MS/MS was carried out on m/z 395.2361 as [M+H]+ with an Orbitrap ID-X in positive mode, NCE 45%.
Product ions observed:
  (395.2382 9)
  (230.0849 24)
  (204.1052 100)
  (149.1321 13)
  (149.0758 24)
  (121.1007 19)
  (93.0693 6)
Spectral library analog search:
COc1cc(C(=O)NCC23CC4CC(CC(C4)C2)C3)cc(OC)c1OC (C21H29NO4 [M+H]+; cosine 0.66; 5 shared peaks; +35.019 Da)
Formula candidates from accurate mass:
C21H34N2O3S (-0.5 ppm), C19H36FO5P (+1.0 ppm), C15H35N6O2PS (+2.1 ppm), C14H31FN8O2S (+3.4 ppm); 25 CHNOPSFCl formulas within 5 ppm
From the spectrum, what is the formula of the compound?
C21H34N2O3S
Assigned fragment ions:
230.0849 C10H16NO3S+; 204.1052 C9H18NO2S+; 149.1321 C11H17+; 121.1007 C9H13+; 93.0693 C7H9+
SMILES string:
O=C(NCC12CC3CC(CC(C3)C1)C2)N1CCC2(CC1)CCS(=O)(=O)CC2
